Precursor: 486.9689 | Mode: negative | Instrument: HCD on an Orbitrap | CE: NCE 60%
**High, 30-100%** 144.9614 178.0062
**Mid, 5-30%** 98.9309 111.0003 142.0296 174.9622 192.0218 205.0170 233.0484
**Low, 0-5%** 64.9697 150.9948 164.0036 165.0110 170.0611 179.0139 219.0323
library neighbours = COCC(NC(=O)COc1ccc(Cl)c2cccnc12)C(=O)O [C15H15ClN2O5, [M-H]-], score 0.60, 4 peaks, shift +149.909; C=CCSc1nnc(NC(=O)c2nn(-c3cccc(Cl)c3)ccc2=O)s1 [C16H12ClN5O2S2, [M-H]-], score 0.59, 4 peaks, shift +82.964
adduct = [M-H]-
formula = C19H15Cl3N2O5S
fragments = 192.0218 C10H7ClNO-; 178.0062 C9H5ClNO-; 174.9622 C6H4ClO2S-; 144.9614 C6H3Cl2-; 111.0003 C6H4Cl-
name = Vonafexor
smiles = O=C(O)c1cc2c(Cl)c(N3CCN(S(=O)(=O)c4c(Cl)cccc4Cl)CC3)ccc2o1
